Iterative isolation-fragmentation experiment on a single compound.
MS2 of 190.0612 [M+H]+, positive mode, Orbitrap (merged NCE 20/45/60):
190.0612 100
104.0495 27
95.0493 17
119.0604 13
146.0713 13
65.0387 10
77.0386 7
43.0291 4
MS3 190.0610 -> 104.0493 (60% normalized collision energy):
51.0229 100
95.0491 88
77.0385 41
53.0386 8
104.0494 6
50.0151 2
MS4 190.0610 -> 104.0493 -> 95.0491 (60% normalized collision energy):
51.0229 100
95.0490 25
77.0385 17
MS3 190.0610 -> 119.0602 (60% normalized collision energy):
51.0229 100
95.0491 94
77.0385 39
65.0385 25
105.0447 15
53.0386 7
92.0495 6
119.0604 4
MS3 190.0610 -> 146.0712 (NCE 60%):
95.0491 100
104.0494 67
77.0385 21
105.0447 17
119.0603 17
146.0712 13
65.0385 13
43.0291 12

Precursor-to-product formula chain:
C9H8N3O2+ -(CO2)-> C8H8N3+
FORMULA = C9H7N3O2
SMILES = O=C(O)c1ccc(-c2ncn[nH]2)cc1
